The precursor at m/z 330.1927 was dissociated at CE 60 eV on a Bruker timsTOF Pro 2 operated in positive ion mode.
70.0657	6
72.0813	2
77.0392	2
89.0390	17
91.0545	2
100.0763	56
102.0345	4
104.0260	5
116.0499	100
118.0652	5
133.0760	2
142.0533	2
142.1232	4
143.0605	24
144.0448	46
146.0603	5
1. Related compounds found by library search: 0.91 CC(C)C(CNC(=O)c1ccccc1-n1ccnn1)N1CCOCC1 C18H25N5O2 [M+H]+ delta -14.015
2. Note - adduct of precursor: [M+H]+
3. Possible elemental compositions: C17H23N5O2 (+0.8 ppm), C9H27N7O4S (+2.7 ppm), C12H23F4N5O (+4.7 ppm), C16H28ClN3O2 (-4.8 ppm); 26 CHNOPSFCl formulas within 10 ppm
4. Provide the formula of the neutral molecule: C17H23N5O2
5. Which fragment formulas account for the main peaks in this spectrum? 116.0499 C8H6N+; 100.0763 C5H10NO+; 89.0390 C7H5+
6. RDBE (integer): 9
7. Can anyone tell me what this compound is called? N-[2-methyl-3-(morpholin-4-yl)propyl]-2-(1H-1,2,3-triazol-1-yl)benzamide
8. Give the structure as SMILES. CC(CNC(=O)c1ccccc1-n1ccnn1)CN1CCOCC1
